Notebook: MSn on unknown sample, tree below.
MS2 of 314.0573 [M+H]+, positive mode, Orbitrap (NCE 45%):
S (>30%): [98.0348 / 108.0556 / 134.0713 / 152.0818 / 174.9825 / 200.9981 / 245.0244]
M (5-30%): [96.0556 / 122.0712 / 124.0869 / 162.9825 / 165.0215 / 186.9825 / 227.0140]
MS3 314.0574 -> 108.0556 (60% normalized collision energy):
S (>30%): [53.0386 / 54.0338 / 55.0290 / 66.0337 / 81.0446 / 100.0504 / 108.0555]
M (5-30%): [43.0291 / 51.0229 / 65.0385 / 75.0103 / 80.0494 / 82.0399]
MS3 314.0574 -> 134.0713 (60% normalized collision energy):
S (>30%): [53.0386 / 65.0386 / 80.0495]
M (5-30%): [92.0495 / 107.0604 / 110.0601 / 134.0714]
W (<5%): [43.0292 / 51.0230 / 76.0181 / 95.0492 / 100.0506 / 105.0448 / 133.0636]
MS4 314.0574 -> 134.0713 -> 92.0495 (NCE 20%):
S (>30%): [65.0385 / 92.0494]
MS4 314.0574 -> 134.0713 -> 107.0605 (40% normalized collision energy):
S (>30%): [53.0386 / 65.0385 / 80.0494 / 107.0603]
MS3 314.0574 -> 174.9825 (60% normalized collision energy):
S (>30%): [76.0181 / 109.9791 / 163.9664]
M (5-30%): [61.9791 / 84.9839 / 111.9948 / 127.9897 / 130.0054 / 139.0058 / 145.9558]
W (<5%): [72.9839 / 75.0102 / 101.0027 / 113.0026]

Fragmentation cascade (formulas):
C12H14Cl2N5O+ -(C7H8Cl2N2O)-> C5H6N3+
C12H14Cl2N5O+ -(C5H6Cl2N2O)-> C7H8N3+ -(CH2N2)-> C6H6N+
C12H14Cl2N5O+ -(C5H6Cl2N2O)-> C7H8N3+ -(CHN)-> C6H7N2+
C12H14Cl2N5O+ -(C6H9N3O)-> C6H5Cl2N2+
Question: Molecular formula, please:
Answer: C12H13Cl2N5O
Question: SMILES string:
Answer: Clc1cnc(NCC2CCC(c3ncn[nH]3)O2)c(Cl)c1
Question: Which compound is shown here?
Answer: 3,5-dichloro-N-{[(2R,5S)-5-(1H-1,2,4-triazol-5-yl)oxolan-2-yl]methyl}pyridin-2-amine
